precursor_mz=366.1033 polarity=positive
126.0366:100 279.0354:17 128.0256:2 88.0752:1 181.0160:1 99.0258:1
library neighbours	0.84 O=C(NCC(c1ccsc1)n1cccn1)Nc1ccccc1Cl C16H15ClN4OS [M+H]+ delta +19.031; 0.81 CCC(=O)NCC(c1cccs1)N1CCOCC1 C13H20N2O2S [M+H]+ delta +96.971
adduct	[M+H]+
formula	C17H20ClN3O2S
neutral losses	C4H9NO (morpholine) to 279.0354
smiles	O=C(NCC(c1cccs1)N1CCOCC1)Nc1cccc(Cl)c1
instrument	Orbitrap ID-X
collision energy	30% (normalized)
